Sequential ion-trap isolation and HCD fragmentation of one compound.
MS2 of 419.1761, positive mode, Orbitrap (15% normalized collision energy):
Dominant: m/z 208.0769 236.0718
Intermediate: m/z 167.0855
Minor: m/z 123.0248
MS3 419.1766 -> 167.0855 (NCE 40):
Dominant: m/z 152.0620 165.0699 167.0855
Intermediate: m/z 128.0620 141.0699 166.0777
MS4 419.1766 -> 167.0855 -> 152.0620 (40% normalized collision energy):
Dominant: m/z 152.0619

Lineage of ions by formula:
C25H24FN2O3+ -(C12H13FN2O3)-> C13H11+ -(CH3)-> C12H8+
- Which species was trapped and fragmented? [M+H]+
- Molecular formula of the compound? C25H23FN2O3
- What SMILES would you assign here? O=C(NCc1ccc(-c2ccccc2)cc1)C1CC(O)CN1C(=O)c1ccc(F)cc1
